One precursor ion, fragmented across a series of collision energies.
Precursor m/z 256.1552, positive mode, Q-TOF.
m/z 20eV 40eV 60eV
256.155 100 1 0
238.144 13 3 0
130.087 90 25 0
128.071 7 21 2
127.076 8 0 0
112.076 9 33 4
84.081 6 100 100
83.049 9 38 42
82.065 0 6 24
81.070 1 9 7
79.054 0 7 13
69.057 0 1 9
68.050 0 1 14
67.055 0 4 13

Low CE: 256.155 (C13H22NO4+) most intense. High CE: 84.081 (C5H10N+) most intense.
Which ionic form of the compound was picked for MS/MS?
[M+H]+
Assigned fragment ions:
238.144 C13H20NO3+; 130.087 C6H12NO2+; 128.071 C6H10NO2+; 112.076 C6H10NO+; 84.081 C5H10N+; 83.049 C5H7O+; 82.065 C5H8N+; 79.054 C6H7+
What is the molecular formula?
C13H21NO4
Structural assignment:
CC1(C(=O)O)CCN(C(=O)CC2CCOCC2)C1
